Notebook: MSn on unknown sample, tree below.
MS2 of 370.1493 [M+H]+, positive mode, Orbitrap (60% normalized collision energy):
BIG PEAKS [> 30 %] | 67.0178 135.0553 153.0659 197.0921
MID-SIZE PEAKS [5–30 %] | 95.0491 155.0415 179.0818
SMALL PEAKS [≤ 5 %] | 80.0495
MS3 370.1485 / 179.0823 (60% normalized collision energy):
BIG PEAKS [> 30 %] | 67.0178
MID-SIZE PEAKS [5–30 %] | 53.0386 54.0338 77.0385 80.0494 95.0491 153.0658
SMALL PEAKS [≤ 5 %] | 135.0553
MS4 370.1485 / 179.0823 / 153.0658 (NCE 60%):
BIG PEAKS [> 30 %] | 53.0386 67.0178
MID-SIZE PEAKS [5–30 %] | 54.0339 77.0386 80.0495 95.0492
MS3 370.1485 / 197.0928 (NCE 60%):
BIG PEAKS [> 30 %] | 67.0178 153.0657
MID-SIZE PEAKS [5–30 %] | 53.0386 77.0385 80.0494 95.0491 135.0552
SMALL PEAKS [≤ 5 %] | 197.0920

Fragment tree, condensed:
C16H19F3N5O2+, minus C7H8F3N3 gives C9H11N2O2+, minus C2H2 gives C7H9N2O2+
Formula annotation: C16H18F3N5O2. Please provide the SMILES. CC1Cc2c(C(=O)N3CCc4[nH]nc(C(F)(F)F)c4C3)n[nH]c2C(C)O1.
